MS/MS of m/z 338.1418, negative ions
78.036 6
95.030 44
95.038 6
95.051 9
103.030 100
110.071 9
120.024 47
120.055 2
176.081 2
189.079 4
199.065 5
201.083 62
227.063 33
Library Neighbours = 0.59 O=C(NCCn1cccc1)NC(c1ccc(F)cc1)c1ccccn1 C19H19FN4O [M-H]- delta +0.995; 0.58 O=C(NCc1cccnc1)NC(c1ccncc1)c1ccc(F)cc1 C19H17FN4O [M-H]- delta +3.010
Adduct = [M-H]-
Formula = C18H18FN5O
Precursor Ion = C18H17FN5O-
Fragments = 227.063 C13H8FN2O-, 201.083 C12H10FN2-, 120.024 C7H3FN-, 103.030 C6H3N2-, 95.030 C6H4F-
Rdbe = 12
Groups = urea; benzene ring; pyridine; pyrazole; aryl fluoride
Smiles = Cc1nn(C)cc1NC(=O)NC(c1cccc(F)c1)c1ccccn1
Instrument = Bruker timsTOF Pro 2
Collision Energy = 40 eV
Ccs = 184.7
